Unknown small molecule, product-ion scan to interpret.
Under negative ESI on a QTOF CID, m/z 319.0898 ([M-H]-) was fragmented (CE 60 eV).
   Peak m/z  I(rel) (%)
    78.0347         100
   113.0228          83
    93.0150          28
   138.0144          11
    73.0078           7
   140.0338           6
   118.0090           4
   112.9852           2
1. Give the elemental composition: C16H14F2N2O3
2. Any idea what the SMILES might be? O=C(O)CCN(Cc1ccc(F)c(F)c1)C(=O)c1cccnc1
